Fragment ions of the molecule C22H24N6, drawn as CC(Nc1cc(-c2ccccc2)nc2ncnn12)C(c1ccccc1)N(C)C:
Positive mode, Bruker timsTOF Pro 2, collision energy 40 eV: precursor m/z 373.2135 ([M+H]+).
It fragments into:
LARGE (above 30% of base peak)	147.105, 162.128, 171.067, 328.156
MEDIUM (5-30%)	91.054, 115.054, 117.070, 146.097, 211.097, 212.093, 244.111, 260.119, 287.130
SMALL (below 5%)	134.096, 243.092
Collision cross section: 195.5
